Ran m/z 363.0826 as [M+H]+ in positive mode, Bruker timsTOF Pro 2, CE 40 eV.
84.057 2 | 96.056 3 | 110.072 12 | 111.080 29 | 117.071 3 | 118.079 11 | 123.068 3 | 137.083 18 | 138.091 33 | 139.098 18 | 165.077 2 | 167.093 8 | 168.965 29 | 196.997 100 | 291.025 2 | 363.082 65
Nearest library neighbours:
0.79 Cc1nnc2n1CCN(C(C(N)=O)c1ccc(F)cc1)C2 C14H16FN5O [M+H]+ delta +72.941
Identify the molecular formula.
C16H19BrN4O
Fragment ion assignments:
196.997 C9H10Br+; 137.083 C6H9N4+; 111.080 C7H11O+
Connectivity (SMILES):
Cc1nc2n(n1)CCN(C(=O)C(C)(C)c1cccc(Br)c1)C2
